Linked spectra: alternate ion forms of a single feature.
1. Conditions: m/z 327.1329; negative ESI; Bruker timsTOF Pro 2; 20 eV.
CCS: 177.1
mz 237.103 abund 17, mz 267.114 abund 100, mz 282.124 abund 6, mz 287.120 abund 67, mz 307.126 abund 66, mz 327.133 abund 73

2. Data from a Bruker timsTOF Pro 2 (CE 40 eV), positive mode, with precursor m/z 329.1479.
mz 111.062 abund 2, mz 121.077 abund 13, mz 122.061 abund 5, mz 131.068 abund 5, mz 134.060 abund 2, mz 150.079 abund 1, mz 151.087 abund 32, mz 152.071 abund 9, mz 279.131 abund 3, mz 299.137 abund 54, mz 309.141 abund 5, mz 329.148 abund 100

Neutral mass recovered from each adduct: 328.1402 from 327.1329 as [M-H]-, 328.1406 from 329.1479 as [M+H]+.
Question: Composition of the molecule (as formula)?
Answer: C16H19F3N2O2
Question: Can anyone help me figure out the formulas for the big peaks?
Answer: from the [M-H]- precursor, 307.126 C16H17F2N2O2-; 287.120 C16H16FN2O2-; 267.114 C16H15N2O2-
Question: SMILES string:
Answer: O=C(Nc1cnc2c(c1)COCC2)C1CCCCC1C(F)(F)F
